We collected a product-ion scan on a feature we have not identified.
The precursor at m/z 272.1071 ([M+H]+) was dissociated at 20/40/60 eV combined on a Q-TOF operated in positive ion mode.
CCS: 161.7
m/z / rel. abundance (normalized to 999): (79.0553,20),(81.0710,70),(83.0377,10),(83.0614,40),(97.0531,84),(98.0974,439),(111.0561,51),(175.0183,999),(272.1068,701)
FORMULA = C11H17N3O3S
SMILES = Cc1ncoc1CNS(=O)(=O)N1CC2CCC1C2
